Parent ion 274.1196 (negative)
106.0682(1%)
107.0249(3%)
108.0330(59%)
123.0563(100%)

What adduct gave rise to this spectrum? [M-H]-. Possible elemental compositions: C14H17N3O3 (-0.4 ppm), C11H21ClF3NO (+1.8 ppm), C11H18FN3O4 (-4.6 ppm), C12H16F3N3O (+8.5 ppm), C8H19F2N3O5 (-8.7 ppm); 17 CHNOPSFCl formulas within 10 ppm. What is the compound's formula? C14H17N3O3. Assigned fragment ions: 123.0563 C6H7N2O-, 108.0330 C5H4N2O-. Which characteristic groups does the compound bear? alcohol; methoxy; urea; pyridine; piperidine; alkyne. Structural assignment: C#CC1(O)CCN(C(=O)Nc2ccnc(OC)c2)CC1. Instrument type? Bruker timsTOF Pro 2. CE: 40 eV. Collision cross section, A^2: 169.0.
